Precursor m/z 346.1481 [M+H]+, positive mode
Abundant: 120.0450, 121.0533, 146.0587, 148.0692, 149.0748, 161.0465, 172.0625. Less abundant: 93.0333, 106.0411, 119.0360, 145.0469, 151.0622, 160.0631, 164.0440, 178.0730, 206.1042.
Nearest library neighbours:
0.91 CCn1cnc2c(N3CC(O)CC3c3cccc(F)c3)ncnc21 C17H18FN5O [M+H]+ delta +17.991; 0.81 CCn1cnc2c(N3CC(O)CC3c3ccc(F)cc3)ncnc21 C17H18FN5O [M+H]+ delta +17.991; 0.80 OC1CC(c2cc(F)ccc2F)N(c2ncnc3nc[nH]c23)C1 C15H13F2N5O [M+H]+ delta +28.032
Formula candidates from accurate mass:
C16H24FNO4S (-0.5 ppm), C17H17F2N5O (+2.0 ppm), C17H25F2NS2 (+3.4 ppm), C15H23NO8 (-4.5 ppm); 57 CHNOPSFCl formulas within 10 ppm
What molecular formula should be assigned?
C17H17F2N5O
Determine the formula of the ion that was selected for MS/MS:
C17H18F2N5O+
What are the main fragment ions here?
206.1042 C9H12N5O+; 178.0730 C7H8N5O+; 164.0440 C10H6F2+; 161.0465 C7H5N4O+; 149.0748 C10H10F+
In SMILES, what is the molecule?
CCn1cnc2c(N3CC(O)CC3c3ccc(F)c(F)c3)ncnc21
Instrument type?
Bruker timsTOF Pro 2
Collision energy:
60 eV
Collision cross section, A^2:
177.2
